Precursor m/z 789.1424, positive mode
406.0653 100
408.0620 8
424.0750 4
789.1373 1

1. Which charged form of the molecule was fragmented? [2M+Na]+
2. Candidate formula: C16H13ClF3N5O
3. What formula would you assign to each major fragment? 406.0653 C16H13ClF3N5NaO+
4. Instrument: Bruker timsTOF Pro 2
5. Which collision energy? 20 eV
6. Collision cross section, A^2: 284.2
